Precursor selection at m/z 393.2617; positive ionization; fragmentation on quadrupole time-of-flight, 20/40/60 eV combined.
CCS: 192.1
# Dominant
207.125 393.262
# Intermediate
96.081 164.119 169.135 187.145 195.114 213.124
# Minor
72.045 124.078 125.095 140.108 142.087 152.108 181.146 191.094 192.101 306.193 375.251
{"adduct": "[M+H]+", "formula": "C19H32N6O3", "smiles": "C1(NC(=O)N2CCCC(O)(CC(=O)N(C)C)C2)CCc2nnc(C(C)C)n2C1"}
